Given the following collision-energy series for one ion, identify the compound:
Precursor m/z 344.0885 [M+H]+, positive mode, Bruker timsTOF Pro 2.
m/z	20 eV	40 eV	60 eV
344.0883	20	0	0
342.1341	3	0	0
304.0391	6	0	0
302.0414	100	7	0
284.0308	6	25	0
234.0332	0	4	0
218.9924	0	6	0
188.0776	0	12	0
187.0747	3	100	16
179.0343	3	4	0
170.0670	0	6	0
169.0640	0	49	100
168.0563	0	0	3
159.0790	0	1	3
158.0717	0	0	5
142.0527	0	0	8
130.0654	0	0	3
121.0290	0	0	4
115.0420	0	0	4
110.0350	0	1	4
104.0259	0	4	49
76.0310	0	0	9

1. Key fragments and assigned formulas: 302.0414 C11H10F2N3O3S+; 284.0308 C11H8F2N3O2S+
2. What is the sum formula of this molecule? C14H15F2N3O3S
3. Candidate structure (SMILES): c1cc(NC(=O)c2ccc(S(=O)(=O)C(F)F)cc2)n(C(C)C)n1
